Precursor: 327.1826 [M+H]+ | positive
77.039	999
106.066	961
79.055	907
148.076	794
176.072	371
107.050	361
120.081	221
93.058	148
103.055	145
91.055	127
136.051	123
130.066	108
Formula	C18H22N4O2
Fragments	176.072 C10H10NO2+; 148.076 C9H10NO+; 136.051 C6H6N3O+; 120.081 C8H10N+; 106.066 C7H8N+; 103.055 C8H7+; 91.055 C7H7+; 77.039 C6H5+
Diagnostic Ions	77.039 = phenyl
Rdbe	10
Smiles	CC(=O)Nc1cc(C(=O)Nc2cnc(CC(C)C)nc2)ccc1C
Instrument	Bruker timsTOF Pro 2
Collision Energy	60 eV
Ccs	190.2
